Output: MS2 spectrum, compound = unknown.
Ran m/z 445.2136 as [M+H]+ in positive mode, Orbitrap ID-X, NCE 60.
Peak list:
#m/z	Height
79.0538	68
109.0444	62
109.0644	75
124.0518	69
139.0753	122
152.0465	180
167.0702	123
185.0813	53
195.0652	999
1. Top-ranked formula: C24H29FN2O5
2. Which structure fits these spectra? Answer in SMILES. COc1cc(C(=O)N2CCCC(C)(C(=O)NCc3ccc(F)cc3)C2)cc(OC)c1OC
